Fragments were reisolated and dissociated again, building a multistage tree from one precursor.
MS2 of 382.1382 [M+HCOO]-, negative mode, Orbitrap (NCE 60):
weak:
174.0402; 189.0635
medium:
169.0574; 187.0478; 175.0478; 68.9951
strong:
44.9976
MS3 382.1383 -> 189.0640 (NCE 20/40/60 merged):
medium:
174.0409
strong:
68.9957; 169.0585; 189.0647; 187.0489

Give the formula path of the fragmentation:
C18H19F3N3O3- -(C10H11NO3)-> C8H8F3N2-
formula	C17H18F3N3O
smiles	CC(NC(=O)Cn1nc(C(F)(F)F)cc1C1CC1)c1ccccc1
